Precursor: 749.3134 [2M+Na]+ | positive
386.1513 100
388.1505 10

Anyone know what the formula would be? C18H25N3O3S. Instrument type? Bruker timsTOF Pro 2. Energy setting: 20 eV. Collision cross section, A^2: 264.7.
